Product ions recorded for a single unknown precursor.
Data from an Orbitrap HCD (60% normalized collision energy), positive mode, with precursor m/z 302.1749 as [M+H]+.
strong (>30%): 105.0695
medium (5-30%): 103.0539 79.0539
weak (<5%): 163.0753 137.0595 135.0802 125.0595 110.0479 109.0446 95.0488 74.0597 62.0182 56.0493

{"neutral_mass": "301.1678", "precursor_ion": "C18H24NO3+", "fragments": "125.0595 C7H9O2+, 105.0695 C8H9+, 103.0539 C8H7+, 79.0539 C6H7+, 74.0597 C3H8NO+, 56.0493 C3H6N+", "formula": "C18H23NO3", "groups": "alcohol; methoxy; secondary amine; benzene ring", "smiles": "COc1cccc(OCC(O)CNC(C)c2ccccc2)c1"}
